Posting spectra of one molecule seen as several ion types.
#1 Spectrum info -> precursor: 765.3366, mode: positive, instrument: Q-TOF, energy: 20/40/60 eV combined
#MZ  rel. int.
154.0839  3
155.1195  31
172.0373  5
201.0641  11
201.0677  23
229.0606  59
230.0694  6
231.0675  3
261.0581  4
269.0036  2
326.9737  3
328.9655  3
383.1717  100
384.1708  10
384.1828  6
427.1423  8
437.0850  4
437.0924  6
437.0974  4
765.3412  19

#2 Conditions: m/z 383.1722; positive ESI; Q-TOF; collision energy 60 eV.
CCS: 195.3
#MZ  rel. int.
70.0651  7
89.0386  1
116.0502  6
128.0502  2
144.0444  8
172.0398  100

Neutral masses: 382.1647 from 765.3366 as [2M+H]+, 382.1649 from 383.1722 as [M+H]+.
- Give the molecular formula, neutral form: C20H22N4O4
- Which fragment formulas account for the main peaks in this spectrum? from the [M+H]+ precursor, 172.0398 C10H6NO2+; 144.0444 C9H6NO+; 116.0502 C8H6N+; 70.0651 C4H8N+
- Translate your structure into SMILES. O=C(NCC(=O)N1CCCC1C(=O)NC1CC1)c1cnc2ccccc2c1O
